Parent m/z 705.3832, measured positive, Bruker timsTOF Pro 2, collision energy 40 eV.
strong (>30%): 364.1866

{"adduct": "[2M+Na]+", "neutral_mass": "341.1964", "formula": "C17H23N7O", "fragments": "364.1866 C17H23N7NaO+"}
